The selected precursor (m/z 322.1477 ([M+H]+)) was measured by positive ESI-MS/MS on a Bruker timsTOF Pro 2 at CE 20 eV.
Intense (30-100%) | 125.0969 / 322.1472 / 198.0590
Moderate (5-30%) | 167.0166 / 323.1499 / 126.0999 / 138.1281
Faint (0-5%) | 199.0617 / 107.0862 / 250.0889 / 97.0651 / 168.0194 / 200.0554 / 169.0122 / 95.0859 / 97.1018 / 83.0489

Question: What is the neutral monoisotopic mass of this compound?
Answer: 321.1399
Question: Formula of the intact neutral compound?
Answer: C17H23NO3S
Question: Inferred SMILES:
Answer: CN(C(=O)c1cc2c(s1)CCOC2)C1C2CCOC2C1(C)C
